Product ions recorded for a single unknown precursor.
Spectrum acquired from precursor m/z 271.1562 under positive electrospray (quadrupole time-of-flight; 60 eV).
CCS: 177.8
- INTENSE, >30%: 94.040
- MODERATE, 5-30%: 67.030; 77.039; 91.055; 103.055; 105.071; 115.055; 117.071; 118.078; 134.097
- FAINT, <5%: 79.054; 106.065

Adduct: [M+H]+
Formula: C15H18N4O
Rdbe: 9
Groups: amide, aniline nitrogen, benzene ring
Smiles: CC(C)(C)c1ccc(NC(=O)c2nccnc2N)cc1
Name: 3-amino-N-(4-tert-butylphenyl)pyrazine-2-carboxamide
